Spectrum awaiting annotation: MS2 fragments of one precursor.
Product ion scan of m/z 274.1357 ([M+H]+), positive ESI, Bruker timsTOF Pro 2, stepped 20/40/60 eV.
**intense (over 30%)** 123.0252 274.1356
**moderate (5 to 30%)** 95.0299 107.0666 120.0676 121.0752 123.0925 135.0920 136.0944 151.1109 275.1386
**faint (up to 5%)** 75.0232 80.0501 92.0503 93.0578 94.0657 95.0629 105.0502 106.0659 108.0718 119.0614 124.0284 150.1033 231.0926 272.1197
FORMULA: C15H16FN3O
SMILES: CN(C)c1cc(CNC(=O)c2ccc(F)cc2)ccn1
